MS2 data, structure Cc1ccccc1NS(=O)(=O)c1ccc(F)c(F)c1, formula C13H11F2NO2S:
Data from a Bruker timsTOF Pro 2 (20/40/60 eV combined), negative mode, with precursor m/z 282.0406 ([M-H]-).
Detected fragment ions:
strong (>30%): 113.021 176.983 282.041
medium (5-30%): 93.014 106.066
weak (<5%): 129.015 218.079
